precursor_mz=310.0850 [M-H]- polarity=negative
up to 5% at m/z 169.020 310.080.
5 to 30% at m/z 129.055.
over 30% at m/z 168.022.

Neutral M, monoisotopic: 311.0924. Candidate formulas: C15H18ClNO4 (-0.5 ppm), C8H18ClN7O2S (-2.7 ppm), C16H13N3O4 (+5.4 ppm), C12H15FN5O2P (-7.9 ppm), C10H18FN3O5S (-9.1 ppm); 48 CHNOPSFCl formulas within 10 ppm. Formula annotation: C15H18ClNO4. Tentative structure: c1ccc(C(=O)NCC2(C(=O)O)CCOCC2)c(C)c1Cl. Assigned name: 4-{[(3-chloro-2-methylphenyl)formamido]methyl}oxane-4-carboxylic acid. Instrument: Bruker timsTOF Pro 2. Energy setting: 40 eV. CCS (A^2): 184.0.
